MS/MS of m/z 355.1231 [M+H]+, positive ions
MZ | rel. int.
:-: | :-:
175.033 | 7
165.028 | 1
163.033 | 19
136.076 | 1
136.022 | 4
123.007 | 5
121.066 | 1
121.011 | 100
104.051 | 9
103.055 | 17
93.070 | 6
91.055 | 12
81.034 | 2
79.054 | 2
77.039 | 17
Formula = C18H18N4O2S
Fragments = 175.033 C9H7N2S+, 163.033 C8H7N2S+, 103.055 C8H7+, 93.070 C7H9+, 91.055 C7H7+, 77.039 C6H5+
Diagnostic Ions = 77.039 = phenyl
Smiles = O=C(NCc1nnc(-c2ccccc2)s1)N1CCCC1c1ccco1
Instrument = Bruker timsTOF Pro 2
Collision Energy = 60 eV
Ccs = 184.3
